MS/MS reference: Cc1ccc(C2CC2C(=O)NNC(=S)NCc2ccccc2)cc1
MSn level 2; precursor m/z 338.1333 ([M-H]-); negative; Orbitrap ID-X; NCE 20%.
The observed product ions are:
189.102 100
338.132 90
304.145 43
213.090 27
231.059 13
71.978 11
163.033 8
148.022 3
199.087 3
